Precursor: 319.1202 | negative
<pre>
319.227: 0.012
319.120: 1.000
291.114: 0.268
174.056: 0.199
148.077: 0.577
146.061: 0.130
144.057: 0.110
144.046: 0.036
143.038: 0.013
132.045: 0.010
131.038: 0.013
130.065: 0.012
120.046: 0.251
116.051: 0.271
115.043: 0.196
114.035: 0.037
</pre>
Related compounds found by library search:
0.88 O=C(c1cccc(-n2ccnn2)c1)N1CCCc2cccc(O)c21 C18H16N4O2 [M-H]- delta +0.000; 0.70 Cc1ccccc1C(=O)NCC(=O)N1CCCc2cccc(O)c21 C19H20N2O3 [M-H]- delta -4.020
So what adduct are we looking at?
[M-H]-
Assigned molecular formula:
C18H16N4O2
What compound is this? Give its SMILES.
O=C(c1ccc(-n2ccnn2)cc1)N1CCCc2cccc(O)c21
Instrument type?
Bruker timsTOF Pro 2
CE:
20/40/60 eV combined
CCS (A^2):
176.4
